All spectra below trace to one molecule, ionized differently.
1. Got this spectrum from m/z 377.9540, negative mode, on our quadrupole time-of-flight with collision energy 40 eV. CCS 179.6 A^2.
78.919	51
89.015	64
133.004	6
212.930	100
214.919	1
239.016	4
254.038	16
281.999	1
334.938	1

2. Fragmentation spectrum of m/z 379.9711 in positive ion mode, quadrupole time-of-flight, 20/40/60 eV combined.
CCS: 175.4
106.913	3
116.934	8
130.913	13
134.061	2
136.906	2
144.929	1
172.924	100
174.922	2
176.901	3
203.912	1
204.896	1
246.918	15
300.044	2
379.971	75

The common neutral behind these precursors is 378.9613 from 377.9540 as [M-H]-, 378.9638 from 379.9711 as [M+H]+.
formula	C14H10BrN3O3S
fragments	from the [M-H]- precursor, 254.038 C13H8N3OS-, 78.919 Br-
smiles	COc1cccc(-c2nsc(NC(=O)c3ccoc3Br)n2)c1
